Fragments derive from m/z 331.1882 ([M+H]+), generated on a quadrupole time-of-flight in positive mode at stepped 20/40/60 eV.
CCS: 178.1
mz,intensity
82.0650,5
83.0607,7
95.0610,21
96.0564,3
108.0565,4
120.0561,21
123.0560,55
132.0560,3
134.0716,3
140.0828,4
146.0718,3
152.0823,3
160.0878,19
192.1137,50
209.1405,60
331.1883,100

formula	C16H22N6O2
smiles	COC1CC(CNC(=O)Cn2cncc2C)N(c2ccncn2)C1
